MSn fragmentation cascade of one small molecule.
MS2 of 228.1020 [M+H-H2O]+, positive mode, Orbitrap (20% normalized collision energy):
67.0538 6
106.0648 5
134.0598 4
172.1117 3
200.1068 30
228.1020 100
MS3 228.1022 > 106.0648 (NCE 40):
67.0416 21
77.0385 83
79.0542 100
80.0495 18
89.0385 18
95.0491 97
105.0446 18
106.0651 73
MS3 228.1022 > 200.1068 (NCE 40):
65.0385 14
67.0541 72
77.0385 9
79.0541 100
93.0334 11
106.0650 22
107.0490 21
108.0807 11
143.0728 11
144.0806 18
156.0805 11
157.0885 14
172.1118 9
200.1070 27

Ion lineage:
C14H14NO2+ -(C7H6O2)-> C7H8N+
C14H14NO2+ -(CO)-> C13H14NO+
Which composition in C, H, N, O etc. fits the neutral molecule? C14H15NO3
Predicted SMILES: Cc1ccc(NC(=O)C2CC=CC2)cc1C(=O)O
